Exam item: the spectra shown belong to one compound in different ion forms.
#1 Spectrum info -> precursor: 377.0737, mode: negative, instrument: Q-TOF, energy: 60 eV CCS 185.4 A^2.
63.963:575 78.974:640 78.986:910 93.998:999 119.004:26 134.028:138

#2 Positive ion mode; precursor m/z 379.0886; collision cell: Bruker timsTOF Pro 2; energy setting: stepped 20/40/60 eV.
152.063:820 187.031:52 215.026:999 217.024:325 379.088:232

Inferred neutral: 378.0810 from 377.0737 as [M-H]-; 378.0813 from 379.0886 as [M+H]+
Neutral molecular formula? C18H19ClN2O3S. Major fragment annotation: from the [M-H]- precursor, 134.028 C4H8NO2S-, 93.998 CH4NO2S-, 78.986 CH3O2S-, 78.974 HNO2S-, 63.963 O2S-. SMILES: C1CC(NS(C)(=O)=O)CN1C(=O)c1cc(-c2ccccc2)ccc1Cl.
